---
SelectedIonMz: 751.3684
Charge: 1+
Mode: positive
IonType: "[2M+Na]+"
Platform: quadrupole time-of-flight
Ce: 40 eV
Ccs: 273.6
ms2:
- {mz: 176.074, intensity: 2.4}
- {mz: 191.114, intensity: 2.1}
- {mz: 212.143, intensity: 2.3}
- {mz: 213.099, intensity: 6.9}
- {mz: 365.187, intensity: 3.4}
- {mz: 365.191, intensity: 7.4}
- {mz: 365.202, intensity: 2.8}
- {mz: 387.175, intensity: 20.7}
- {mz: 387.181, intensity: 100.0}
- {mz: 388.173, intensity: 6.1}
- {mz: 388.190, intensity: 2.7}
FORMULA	C21H24N4O2
FRAGMENTS	213.099 C11H14N2NaO+
SMILES	c1(CC)ccc(-c2noc(CNc3ccc(C(=O)NCC)cc3C)n2)cc1
